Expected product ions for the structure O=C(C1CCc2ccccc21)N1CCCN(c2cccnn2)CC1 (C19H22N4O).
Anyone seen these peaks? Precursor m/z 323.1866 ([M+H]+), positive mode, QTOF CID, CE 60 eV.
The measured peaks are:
[136.0873, 0.18] C7H10N3+
[134.0721, 0.04] C7H8N3+
[122.0717, 0.12] C6H8N3+
[117.0703, 1.00] C9H9+
[115.0547, 0.43] C9H7+
[108.0560, 0.25] C5H6N3+
[91.0545, 0.20] C7H7+
[81.0450, 0.04] C4H5N2+
Ion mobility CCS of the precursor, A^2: 167.2
